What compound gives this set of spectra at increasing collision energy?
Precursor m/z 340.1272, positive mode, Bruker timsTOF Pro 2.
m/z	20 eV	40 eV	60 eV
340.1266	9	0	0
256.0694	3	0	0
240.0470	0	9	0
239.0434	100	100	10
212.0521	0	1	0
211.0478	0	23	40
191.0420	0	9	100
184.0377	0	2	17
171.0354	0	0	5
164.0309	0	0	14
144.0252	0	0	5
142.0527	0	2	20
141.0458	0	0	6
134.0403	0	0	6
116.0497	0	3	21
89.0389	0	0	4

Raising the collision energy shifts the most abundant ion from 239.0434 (C11H6F3N2O+) to 191.0420 (C10H5F2N2+).
ADDUCT	[M+H]+
FORMULA	C16H16F3N3O2
SMILES	O=C(NC1CCOCC1)c1ccc(-n2ccc(C(F)(F)F)n2)cc1
